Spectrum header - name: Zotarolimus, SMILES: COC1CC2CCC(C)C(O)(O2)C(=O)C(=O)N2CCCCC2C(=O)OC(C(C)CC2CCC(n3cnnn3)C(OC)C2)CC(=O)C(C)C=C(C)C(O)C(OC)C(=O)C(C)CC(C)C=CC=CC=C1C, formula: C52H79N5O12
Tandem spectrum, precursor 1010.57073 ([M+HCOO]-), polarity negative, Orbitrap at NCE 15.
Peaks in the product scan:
964.56354 29 "C52H78N5O12-"; 546.34534 22; 373.22327 100
